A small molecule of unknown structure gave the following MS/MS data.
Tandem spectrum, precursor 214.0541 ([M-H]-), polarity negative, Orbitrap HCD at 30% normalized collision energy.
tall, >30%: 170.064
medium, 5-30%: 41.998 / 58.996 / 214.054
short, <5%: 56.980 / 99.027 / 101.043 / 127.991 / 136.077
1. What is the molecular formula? C9H13NO3S
2. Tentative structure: O=C(O)C1CSC2(CCCC2)C(=O)N1
3. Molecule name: (8S)-10-OXO-6-THIA-9-AZASPIRO[4.5]DECANE-8-CARBOXYLIC ACID
